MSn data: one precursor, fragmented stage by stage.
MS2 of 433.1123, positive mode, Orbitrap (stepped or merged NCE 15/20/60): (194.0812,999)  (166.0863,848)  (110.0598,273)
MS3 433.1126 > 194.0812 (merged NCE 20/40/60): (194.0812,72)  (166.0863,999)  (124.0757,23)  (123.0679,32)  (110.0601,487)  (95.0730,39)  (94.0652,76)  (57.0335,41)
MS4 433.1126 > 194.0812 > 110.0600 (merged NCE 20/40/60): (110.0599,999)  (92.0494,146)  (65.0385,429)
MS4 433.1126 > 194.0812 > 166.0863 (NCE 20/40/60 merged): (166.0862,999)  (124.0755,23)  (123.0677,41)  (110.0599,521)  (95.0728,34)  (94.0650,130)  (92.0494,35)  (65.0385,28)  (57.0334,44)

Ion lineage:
C21H26BrN2O3+ -(C11H14BrN)-> C10H12NO3+ -(C4H4O2)-> C6H8NO+
C21H26BrN2O3+ -(C11H14BrN)-> C10H12NO3+ -(CO)-> C9H12NO2+
State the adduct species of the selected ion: [M+H]+. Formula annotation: C21H25BrN2O3. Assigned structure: Cc1ccn(CC(C)(O)C(=O)N2CCC(c3ccc(Br)cc3)CC2)c(=O)c1. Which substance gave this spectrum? 1-{3-[4-(4-bromophenyl)piperidin-1-yl]-2-hydroxy-2-methyl-3-oxopropyl}-4-methyl-1,2-dihydropyridin-2-one.
